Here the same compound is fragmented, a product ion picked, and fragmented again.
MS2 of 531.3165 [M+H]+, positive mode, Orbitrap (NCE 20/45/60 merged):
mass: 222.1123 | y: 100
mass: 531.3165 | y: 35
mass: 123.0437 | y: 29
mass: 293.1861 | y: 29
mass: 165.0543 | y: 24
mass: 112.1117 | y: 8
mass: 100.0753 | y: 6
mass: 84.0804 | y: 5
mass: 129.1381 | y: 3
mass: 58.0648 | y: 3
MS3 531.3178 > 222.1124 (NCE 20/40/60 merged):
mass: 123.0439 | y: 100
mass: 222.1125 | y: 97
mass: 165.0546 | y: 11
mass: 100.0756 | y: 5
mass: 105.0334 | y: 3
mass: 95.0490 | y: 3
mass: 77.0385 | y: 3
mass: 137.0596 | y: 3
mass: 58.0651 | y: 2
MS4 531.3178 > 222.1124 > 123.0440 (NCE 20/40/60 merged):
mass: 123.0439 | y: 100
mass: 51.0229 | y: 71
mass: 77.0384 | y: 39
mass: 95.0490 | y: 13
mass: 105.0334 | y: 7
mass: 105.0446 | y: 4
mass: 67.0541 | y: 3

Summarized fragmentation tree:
C28H43N4O6+ -(C16H27N3O3)-> C12H16NO3+ -(C5H9NO)-> C7H7O2+
Determine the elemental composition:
C28H42N4O6
NPClassifier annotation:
Alkaloids; Ornithine alkaloids
Assigned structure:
NCCCN(CCCCNCCCNC(=O)CCc1ccc(O)c(O)c1)C(=O)CCc1ccc(O)c(O)c1
Identified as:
Kukoamine B
Which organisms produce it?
Solanum tuberosum, Lycium chinense
